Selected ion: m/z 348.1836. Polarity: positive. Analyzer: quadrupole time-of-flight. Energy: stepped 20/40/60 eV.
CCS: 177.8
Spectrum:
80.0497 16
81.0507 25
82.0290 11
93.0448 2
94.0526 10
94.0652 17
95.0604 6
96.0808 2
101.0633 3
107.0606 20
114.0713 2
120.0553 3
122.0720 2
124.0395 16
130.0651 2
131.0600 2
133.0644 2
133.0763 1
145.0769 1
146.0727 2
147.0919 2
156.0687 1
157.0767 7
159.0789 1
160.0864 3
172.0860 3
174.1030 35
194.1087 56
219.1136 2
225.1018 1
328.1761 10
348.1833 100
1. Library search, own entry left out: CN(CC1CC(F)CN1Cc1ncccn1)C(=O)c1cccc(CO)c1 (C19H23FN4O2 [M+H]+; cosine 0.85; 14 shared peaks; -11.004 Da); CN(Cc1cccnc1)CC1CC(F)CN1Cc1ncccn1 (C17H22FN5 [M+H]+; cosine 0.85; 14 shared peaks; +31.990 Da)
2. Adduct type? [M+H]+
3. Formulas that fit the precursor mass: C17H22FN5O2 (+1.6 ppm), C13H27F2NO7 (+2.2 ppm), C16H26FNO6 (+5.5 ppm), C18H31Cl2NO (-5.6 ppm); 40 CHNOPSFCl formulas within 10 ppm
4. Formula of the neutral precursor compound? C17H22FN5O2
5. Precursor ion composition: C17H23FN5O2+
6. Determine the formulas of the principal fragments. 328.1761 C17H22N5O2+; 194.1087 C10H13FN3+; 174.1030 C10H12N3+; 124.0395 C6H6NO2+; 107.0606 C6H7N2+; 94.0652 C6H8N+; 82.0290 C4H4NO+; 80.0497 C5H6N+
7. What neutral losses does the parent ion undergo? FH (hydrogen fluoride) to 328.1761
8. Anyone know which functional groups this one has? amide; tertiary amine; pyrrolidine; pyrimidine
9. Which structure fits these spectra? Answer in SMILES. Cc1noc(C)c1C(=O)N(C)CC1CC(F)CN1Cc1ncccn1
